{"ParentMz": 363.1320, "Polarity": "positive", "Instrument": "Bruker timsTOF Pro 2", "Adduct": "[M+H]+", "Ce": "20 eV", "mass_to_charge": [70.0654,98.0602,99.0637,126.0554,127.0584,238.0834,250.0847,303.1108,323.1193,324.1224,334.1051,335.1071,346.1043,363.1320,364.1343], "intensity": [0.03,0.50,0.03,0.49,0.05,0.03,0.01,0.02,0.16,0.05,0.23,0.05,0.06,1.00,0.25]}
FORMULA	C19H17F3N2O2
RDBE	11
GROUPS	amide, lactam, benzene ring, trifluoromethyl
SMILES	O=C1CCC(C(=O)Nc2ccc(-c3ccccc3)c(C(F)(F)F)c2)CN1
